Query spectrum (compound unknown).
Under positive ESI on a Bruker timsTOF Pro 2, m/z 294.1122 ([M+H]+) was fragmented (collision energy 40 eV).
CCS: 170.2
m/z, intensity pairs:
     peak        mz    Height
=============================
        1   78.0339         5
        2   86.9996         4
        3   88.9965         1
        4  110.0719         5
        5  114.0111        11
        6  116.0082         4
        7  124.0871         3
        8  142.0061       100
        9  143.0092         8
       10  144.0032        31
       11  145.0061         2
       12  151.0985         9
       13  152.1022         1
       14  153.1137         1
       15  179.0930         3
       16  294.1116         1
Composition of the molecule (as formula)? C13H16ClN5O
What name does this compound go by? 4-chloro-2-{3-ethyl-5H,6H,7H,8H-[1,2,4]triazolo[4,3-a]pyrazine-7-carbonyl}-1-methyl-1H-pyrrole
Structure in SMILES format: C(C)c1nnc2n1CCN(C(=O)c1cc(Cl)cn1C)C2
